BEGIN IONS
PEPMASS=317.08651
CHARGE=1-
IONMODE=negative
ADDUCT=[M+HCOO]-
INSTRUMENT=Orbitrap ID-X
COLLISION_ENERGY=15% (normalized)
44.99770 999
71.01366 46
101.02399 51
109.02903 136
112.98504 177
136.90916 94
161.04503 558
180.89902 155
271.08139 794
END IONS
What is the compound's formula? C12H16O7
SMILES: Oc1ccc(OC2OC(CO)C(O)C(O)C2O)cc1
